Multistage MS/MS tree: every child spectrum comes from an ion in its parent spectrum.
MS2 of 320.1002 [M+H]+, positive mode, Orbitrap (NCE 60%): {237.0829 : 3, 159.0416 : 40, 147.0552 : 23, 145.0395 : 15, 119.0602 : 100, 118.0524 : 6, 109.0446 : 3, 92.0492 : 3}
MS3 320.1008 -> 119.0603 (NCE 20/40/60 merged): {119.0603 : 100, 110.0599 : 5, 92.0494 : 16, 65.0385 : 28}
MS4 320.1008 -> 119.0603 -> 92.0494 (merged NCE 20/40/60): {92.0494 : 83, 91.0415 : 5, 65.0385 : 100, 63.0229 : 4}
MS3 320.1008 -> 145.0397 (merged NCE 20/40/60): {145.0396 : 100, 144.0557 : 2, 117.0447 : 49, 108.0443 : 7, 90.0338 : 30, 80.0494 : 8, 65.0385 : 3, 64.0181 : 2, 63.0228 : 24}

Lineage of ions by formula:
C16H13F3N3O+ -(C9H6F3NO)-> C7H7N2+ -(CHN)-> C6H6N+
C16H13F3N3O+ -(C8H8F3N)-> C8H5N2O+
Which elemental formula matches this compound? C16H12F3N3O
Resolved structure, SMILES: O=C(NCc1cccc(C(F)(F)F)c1)c1c[nH]c2ncccc12
State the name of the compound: N-{[3-(TRIFLUOROMETHYL)PHENYL]METHYL}-1H-PYRROLO[2,3-B]PYRIDINE-3-CARBOXAMIDE
